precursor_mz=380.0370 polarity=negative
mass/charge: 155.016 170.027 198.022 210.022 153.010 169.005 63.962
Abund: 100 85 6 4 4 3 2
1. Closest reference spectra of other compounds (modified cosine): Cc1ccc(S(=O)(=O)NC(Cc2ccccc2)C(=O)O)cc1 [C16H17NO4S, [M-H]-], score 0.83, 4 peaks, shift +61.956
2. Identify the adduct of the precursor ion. [M-H]-
3. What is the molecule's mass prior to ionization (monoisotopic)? 381.0438
4. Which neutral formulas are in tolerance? C10H16ClN7O3S2 (-0.5 ppm), C17H16ClNO5S (+1.3 ppm), C19H7N7OS (+2.6 ppm), C17H9FN5O3P (+4.1 ppm); 82 CHNOPSFCl formulas within 5 ppm
5. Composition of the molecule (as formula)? C17H16ClNO5S
6. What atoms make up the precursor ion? C17H15ClNO5S-
7. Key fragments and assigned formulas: 153.010 C3H7NO4S-
8. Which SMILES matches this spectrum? C(=O)(CNS(=O)(=O)c1ccc(C)cc1)OCC(=O)c1ccccc1Cl
9. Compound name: 2-(2-chlorophenyl)-2-oxoethyl {[(4-methylphenyl)sulfonyl]amino}acetate
10. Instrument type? Orbitrap ID-X
11. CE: NCE 20%
